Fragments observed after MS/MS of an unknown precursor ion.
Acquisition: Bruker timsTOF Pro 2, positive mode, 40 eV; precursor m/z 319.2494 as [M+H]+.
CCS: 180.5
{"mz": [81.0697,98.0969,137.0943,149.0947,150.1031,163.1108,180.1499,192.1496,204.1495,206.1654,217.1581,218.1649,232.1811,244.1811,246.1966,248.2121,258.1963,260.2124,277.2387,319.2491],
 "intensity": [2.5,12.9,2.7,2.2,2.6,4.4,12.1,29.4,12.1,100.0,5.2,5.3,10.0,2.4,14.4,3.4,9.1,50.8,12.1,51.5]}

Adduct [M+H]+ -> M = 319.2494 - 1.0073 = 318.2421 Da
Note: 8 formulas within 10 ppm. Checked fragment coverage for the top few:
C18H30N4O +0.5 ppm, 100%
C16H35N2O2P -4.7 ppm, 95%
C17H35ClN2O -5.2 ppm, 90%
C11H27FN10 +5.4 ppm, 89%
Most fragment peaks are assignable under C18H30N4O, so it is kept (+0.5 ppm, RDBE 6).
Key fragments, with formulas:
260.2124 C16H26N3+, loss of C2H5NO
246.1966 C15H24N3+, loss of C3H7NO
206.1654 C12H20N3+, loss of C6H11NO
204.1495 C12H18N3+, loss of C6H13NO
192.1496 C11H18N3+, loss of C7H13NO
180.1499 C10H18N3+, loss of C8H13NO
98.0969 C6H12N+, loss of C12H19N3O
Likely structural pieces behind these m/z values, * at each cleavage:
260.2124 *CC1CCCN(c2nc(C)c(CC(C)C)c(C)n2)C1
246.1966 *C1CCCN(c2nc(C)c(CC(C)C)c(C)n2)C1
180.1499 *N(*)c1nc(C)c(CC(C)C)c(C)n1
98.0969 *CC1CCCN(*)C1
Correct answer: c1(CC(C)C)c(C)nc(N2CCCC(CNC(C)=O)C2)nc1C with formula C18H30N4O
